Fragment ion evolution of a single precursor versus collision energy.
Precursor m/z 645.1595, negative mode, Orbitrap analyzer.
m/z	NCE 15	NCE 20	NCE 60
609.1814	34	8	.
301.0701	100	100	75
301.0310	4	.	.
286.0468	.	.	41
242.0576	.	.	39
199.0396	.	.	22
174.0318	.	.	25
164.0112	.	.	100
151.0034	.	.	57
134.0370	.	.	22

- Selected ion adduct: [M+Cl]-
- Product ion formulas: 609.1814 C28H33O15-, 242.0576 C14H10O4-, 174.0318 C10H6O3-, 164.0112 C8H4O4-, 151.0034 C7H3O4-, 134.0370 C8H6O2-
- Write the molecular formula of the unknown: C28H34O15
- SMILES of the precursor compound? COc1ccc(C2CC(=O)c3c(O)cc(OC4OC(COC5OC(C)C(O)C(O)C5O)C(O)C(O)C4O)cc3O2)cc1O
- Compound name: hesperidin
